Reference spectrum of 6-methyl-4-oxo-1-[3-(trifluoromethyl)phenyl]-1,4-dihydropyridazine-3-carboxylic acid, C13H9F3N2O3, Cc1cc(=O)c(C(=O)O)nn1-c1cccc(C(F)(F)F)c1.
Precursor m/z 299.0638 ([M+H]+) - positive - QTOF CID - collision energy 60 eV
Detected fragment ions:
95.029 (int. 9); 107.030 (int. 9); 115.042 (int. 10); 128.050 (int. 13); 129.058 (int. 30); 134.041 (int. 47); 137.020 (int. 8); 144.025 (int. 15); 145.027 (int. 63); 151.036 (int. 14); 155.061 (int. 100); 157.027 (int. 11); 158.040 (int. 16); 164.032 (int. 11); 178.046 (int. 14); 184.039 (int. 13); 198.053 (int. 8); 204.050 (int. 21); 205.057 (int. 24); 210.040 (int. 13)
CCS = 161.2
